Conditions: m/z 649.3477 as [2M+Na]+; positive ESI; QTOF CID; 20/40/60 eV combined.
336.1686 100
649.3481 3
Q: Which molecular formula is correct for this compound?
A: C18H23N3O2
Q: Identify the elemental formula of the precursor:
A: C36H46N6NaO4+
Q: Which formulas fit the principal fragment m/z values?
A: 336.1686 C18H23N3NaO2+
